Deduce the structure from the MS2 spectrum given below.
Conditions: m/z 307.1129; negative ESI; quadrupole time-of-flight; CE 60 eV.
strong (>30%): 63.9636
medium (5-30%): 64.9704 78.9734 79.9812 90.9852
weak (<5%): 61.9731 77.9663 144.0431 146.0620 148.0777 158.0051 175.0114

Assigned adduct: [M-H]-. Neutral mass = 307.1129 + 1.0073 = 308.1202 Da.
Tolerance 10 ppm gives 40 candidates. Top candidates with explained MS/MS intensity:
C12H21FN2O4S -1.4 ppm, 96%
C15H20N2O3S +2.3 ppm, 95%
C8H17FN8O2S +7.3 ppm, 98%
Peak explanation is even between C15H20N2O3S and C8H17FN8O2S. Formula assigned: C15H20N2O3S (+2.3 ppm, RDBE 7).
Candidate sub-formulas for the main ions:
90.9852 C2H3O2S-, loss of C13H16N2O
79.9812 H2NO2S-, loss of C15H17NO
78.9734 HNO2S-, loss of C15H18NO
63.9636 O2S-, loss of C15H19N2O
Substructure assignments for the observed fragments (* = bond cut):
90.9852 *CCS(*)(=O)=O
79.9812 *NS(*)(=O)=O
78.9734 *NS(*)(=O)=O
Best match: CC(C)(C#N)CCS(=O)(=O)NC1c2ccccc2CC1O [C15H20N2O3S]
Alternative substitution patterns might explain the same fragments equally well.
